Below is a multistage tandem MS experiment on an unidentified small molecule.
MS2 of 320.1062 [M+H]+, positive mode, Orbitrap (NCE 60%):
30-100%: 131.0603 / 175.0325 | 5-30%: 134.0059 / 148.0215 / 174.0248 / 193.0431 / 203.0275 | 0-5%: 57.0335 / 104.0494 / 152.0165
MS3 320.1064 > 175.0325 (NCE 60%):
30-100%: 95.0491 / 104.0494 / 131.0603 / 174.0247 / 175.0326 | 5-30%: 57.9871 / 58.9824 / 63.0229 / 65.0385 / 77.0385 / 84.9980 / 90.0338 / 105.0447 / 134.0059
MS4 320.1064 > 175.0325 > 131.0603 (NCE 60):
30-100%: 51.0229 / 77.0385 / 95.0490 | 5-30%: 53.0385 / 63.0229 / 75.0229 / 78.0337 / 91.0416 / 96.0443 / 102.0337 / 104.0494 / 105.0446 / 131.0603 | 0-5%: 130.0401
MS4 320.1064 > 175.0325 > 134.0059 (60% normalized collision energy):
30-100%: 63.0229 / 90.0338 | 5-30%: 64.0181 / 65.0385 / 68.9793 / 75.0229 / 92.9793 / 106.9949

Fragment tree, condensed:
C15H18N3O3S+ -(C6H11NO3)-> C9H7N2S+ -(CS)-> C8H7N2+
C15H18N3O3S+ -(C6H11NO3)-> C9H7N2S+ -(C2H3N)-> C7H4NS+
FORMULA	C15H17N3O3S
SMILES	O=C(NCC1COCCO1)c1cccc(Nc2nccs2)c1
